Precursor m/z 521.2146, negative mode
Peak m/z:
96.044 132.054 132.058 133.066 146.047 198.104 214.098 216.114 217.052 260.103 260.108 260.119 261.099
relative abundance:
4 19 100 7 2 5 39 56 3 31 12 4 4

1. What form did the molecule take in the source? [2M-H]-
2. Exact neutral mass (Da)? 261.1113
3. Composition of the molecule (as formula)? C13H15N3O3
4. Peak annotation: 260.103 C13H14N3O3-; 216.114 C12H14N3O-; 214.098 C12H12N3O-; 198.104 C12H12N3-; 132.058 C7H6N3-; 96.044 C5H6NO-
5. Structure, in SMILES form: Cc1nc(N2CCCC(O)(C(=O)O)C2)ccc1C#N
6. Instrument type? Bruker timsTOF Pro 2
7. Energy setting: 60 eV
8. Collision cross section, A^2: 227.4
